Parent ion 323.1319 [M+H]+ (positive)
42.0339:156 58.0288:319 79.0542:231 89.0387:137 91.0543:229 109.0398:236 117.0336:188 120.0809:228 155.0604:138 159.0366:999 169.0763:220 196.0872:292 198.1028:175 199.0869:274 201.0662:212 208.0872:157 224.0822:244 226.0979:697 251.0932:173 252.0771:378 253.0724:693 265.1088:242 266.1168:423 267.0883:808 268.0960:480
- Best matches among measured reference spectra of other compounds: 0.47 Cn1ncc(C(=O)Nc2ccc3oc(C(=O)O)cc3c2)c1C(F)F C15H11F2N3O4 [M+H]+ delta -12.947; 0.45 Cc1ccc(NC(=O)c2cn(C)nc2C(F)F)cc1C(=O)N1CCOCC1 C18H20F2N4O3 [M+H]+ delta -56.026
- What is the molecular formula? C15H16F2N4O2
- Inferred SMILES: CNC(=O)c1ccc(C)c(NC(=O)c2cn(C)nc2C(F)F)c1
- Which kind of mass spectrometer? Orbitrap ID-X
- Collision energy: NCE 60
